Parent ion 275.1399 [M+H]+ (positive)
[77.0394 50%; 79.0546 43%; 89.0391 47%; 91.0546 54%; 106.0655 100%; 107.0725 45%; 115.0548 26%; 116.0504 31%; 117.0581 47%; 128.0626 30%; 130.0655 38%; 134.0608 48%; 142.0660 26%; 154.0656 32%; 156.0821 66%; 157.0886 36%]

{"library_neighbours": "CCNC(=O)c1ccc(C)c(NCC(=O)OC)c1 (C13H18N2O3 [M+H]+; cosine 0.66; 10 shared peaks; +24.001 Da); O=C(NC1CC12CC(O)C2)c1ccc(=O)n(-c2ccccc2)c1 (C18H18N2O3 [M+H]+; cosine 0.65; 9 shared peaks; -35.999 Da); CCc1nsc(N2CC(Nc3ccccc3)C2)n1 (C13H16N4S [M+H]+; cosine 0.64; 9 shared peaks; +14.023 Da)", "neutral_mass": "274.1317", "formula": "C15H18N2O3", "smiles": "Cc1onc(C)c1CNc1ccc(C(=O)OC)cc1C", "name": "methyl 4-{[(3,5-dimethyl-1,2-oxazol-4-yl)methyl]amino}-3-methylbenzoate", "instrument": "Bruker timsTOF Pro 2", "collision_energy": "60 eV", "ccs": "171.5"}
